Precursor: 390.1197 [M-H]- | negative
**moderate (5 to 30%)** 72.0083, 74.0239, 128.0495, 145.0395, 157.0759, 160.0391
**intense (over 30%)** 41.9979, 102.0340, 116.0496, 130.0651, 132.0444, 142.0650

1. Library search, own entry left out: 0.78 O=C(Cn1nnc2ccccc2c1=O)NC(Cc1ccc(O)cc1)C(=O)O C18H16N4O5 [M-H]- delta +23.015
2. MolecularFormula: C20H17N5O4
3. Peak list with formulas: 157.0759 C10H9N2-, 142.0650 C10H8N-, 130.0651 C9H8N-, 116.0496 C8H6N-, 41.9979 CNO-
4. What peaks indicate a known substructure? 74.0239 = glycinate, 41.9979 = cyanate
5. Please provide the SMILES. O=C(Cn1nnc2ccccc2c1=O)NC(Cc1c[nH]c2ccccc12)C(=O)O
6. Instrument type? Orbitrap ID-X
7. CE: NCE 60%
